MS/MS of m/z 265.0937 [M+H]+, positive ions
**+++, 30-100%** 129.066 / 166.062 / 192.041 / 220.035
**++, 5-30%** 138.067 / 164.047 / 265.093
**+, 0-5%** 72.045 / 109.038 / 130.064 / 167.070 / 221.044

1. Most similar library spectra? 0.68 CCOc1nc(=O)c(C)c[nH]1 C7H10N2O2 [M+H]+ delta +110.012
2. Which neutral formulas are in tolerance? C11H12N4O4 (+2.2 ppm), C11H20O3S2 (+3.9 ppm), C12H13FN4S (+7.3 ppm), C11H13ClN6 (-9.8 ppm); 22 CHNOPSFCl formulas within 10 ppm
3. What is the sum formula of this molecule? C11H12N4O4
4. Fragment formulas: 220.035 C9H6N3O4+; 192.041 C8H6N3O3+; 166.062 C7H8N3O2+; 164.047 C7H6N3O2+; 138.067 C6H8N3O+; 129.066 C5H9N2O2+; 109.038 C5H5N2O+
5. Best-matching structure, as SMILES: CCNC(=O)C(=O)NCc1nc(-c2ccco2)no1
6. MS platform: Bruker timsTOF Pro 2
7. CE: 20 eV
8. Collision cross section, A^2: 156.0
